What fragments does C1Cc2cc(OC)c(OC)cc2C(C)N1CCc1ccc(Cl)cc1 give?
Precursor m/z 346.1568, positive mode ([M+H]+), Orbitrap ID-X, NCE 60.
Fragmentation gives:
        mass    Intensity          ion
======================================
    139.0308          100      C8H8Cl+
    103.0540           34        C8H7+
    160.0883           11
    178.0990            8
    164.0832            8
    163.0755            7    C10H11O2+
    168.0576            7    C9H11ClN+
    176.0834            6
